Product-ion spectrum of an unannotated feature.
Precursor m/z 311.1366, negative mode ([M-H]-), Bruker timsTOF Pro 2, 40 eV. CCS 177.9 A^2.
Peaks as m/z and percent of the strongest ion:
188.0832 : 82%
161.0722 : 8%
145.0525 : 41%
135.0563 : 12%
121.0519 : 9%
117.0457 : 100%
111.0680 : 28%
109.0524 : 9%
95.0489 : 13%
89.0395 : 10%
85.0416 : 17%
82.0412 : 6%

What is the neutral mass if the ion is [M-H]-? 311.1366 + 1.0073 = 312.1439 Da.
Of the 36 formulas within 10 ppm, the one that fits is C14H16N8O (-2.7 ppm, RDBE 11).
My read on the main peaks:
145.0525 C7H5N4-, loss of C7H10N4O
121.0519 C5H5N4-, loss of C9H10N4O
111.0680 C4H7N4-, loss of C10H8N4O
109.0524 C4H5N4-, loss of C10H10N4O
82.0412 C3H4N3-, loss of C11H11N5O
Answer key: N-[(5-methyl-1H-1,2,4-triazol-3-yl)methyl]-2-(5-phenyl-2H-1,2,3,4-tetrazol-2-yl)propanamide (C14H16N8O); SMILES Cc1nc(CNC(=O)C(C)n2nnc(-c3ccccc3)n2)n[nH]1
Chiral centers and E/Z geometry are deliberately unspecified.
